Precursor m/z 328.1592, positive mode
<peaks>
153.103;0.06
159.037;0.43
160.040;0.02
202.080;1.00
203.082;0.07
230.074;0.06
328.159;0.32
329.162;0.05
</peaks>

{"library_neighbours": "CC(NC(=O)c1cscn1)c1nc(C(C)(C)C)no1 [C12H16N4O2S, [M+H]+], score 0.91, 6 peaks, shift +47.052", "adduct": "[M+H]+", "formula": "C14H19F2N5O2", "precursor_ion": "C14H20F2N5O2+", "fragments": "202.080 C8H10F2N3O+, 159.037 C6H5F2N2O+", "groups": "amide; pyrazole", "smiles": "CC(NC(=O)c1cc(C(F)F)n(C)n1)c1nc(C(C)(C)C)no1", "instrument": "Bruker timsTOF Pro 2", "collision_energy": "20 eV", "ccs": "178.1"}
